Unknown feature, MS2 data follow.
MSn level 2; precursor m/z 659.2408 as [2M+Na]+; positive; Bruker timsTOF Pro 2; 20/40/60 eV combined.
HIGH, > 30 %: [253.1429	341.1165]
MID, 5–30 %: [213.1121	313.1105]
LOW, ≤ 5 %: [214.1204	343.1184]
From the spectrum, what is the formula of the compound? C14H18N6OS
What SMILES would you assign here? C1CCN(c2cccnn2)C1CN(C)C(=O)c1snnc1C
